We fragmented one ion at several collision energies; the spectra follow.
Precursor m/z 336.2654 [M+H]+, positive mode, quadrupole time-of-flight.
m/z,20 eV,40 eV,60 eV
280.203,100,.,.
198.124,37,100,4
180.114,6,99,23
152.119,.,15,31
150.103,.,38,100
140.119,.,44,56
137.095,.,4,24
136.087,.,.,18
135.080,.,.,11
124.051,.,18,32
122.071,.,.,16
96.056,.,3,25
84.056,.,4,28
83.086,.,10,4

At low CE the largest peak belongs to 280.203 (C15H26N3O2+); by high CE, 150.103 (C8H12N3+) is largest.
{"fragments": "280.203 C15H26N3O2+, 198.124 C9H16N3O2+, 180.114 C9H14N3O+, 152.119 C8H14N3+, 150.103 C8H12N3+, 140.119 C7H14N3+, 136.087 C7H10N3+, 83.086 C6H11+", "formula": "C19H33N3O2", "name": "2-(cyclohexyloxy)-N-(1,3-di-tert-butyl-1H-pyrazol-5-yl)acetamide", "smiles": "CC(C)(C)c1cc(NC(=O)COC2CCCCC2)n(C(C)(C)C)n1"}
